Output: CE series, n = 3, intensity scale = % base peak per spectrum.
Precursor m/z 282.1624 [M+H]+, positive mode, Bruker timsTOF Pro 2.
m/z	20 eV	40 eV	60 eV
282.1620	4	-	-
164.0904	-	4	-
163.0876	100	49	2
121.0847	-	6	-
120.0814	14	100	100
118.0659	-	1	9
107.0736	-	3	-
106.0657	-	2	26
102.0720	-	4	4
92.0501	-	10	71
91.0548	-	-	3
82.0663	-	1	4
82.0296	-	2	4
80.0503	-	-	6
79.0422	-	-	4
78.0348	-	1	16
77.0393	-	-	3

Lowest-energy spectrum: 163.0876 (C6H12FN2O2+) on top. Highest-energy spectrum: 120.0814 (C5H11FNO+) on top.
Annotated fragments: 163.0876 C6H12FN2O2+; 120.0814 C5H11FNO+; 106.0657 C7H8N+. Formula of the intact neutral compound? C14H20FN3O2. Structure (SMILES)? C1C(F)CN(C(=O)NCC(C)c2ccccn2)C1CO.
